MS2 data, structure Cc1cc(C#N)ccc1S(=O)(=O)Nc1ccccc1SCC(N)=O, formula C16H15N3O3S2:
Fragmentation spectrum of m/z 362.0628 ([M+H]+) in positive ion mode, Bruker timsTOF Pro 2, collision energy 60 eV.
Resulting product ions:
<moz>66.0466 80.0497 92.0494 93.0575 104.0499 120.0451 124.0220 132.0452 136.0220 138.0189 138.0373 165.0248</moz>
<I>3 8 5 100 4 15 21 24 65 4 4 7</I>
<label>"" "" "C6H6N+" "C6H7N+" "C7H6N+" "" "C6H6NS+" "" "C7H6NS+" "" "C7H8NS+" "C8H7NOS+"</label>
CCS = 182.1
